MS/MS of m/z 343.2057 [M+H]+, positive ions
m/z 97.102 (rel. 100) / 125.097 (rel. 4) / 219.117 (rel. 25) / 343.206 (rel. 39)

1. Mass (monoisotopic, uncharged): 342.1977
2. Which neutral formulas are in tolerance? C17H30N2O3S (+2.1 ppm), C15H32F2N2S2 (+2.7 ppm), C22H27FO2 (-3.2 ppm), C13H32ClN4O2P (+9.6 ppm); 38 CHNOPSFCl formulas within 10 ppm
3. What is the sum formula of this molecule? C17H30N2O3S
4. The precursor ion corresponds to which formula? C17H31N2O3S+
5. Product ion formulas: 125.097 C8H13O+, 97.102 C7H13+
6. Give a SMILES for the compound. CCC1(C(=O)N2CCN(C3CCS(=O)(=O)CC3)CC2)CCCC1
7. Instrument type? Bruker timsTOF Pro 2
8. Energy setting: 20 eV
9. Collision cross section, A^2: 186.6
